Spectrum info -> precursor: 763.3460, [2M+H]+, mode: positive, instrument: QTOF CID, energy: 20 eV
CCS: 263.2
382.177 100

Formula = C21H23N3O4
